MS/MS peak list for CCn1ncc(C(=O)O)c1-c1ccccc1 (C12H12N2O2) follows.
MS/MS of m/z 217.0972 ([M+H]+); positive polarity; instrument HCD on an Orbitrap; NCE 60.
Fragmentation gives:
77.0384=207 [C6H5+], 91.0540=343, 95.0490=508, 104.0493=214, 105.0446=123 [C6H5N2+], 115.0541=268, 116.0493=635, 118.0649=359, 128.0494=119 [C9H6N+], 144.0443=999,
145.0760=171 [C9H9N2+], 171.0553=849 [C10H7N2O+]
